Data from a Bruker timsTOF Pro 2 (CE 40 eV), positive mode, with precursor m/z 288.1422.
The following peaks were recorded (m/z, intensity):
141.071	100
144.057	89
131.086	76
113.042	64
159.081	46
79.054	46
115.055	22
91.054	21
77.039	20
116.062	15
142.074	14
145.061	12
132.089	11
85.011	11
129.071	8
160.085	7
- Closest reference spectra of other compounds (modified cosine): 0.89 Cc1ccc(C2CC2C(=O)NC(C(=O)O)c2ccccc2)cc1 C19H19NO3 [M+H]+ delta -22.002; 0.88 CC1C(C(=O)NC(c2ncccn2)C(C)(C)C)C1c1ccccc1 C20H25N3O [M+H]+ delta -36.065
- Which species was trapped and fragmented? [M+H-H2O]+
- Elemental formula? C17H23NO2S
- Notable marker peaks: 91.054 = benzyl/tropylium; 77.039 = phenyl
- Please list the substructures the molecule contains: amide, alcohol, thioether, benzene ring
- Tentative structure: Cc1ccccc1C1CC1C(=O)NCC1(O)CCSCC1
